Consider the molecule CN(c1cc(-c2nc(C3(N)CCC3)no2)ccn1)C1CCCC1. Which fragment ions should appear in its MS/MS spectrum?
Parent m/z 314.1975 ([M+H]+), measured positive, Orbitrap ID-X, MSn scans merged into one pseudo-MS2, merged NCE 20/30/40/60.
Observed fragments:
peaks = {42.0338: (108, "C2H4N+"), 53.0386: (74, "C4H5+"), 65.0260: 46, 66.0338: 29, 69.0698: (60, "C5H9+"), 70.0650: (426, "C4H8N+"), 80.0494: (281, "C5H6N+"), 93.0447: (62, "C5H5N2+"), 107.0603: (133, "C6H7N2+"), 108.0681: (513, "C6H8N2+"), 125.0708: (43, "C6H9N2O+"), 134.0712: 56, 135.0553: 223, 140.0580: 57, 156.0807: (34, "C11H10N+"), 177.0772: (1000, "C8H9N4O+"), 229.1087: (72, "C12H13N4O+"), 245.1399: (771, "C13H17N4O+"), 246.1351: (30, "C12H16N5O+"), 314.1979: (92, "C17H24N5O+")}
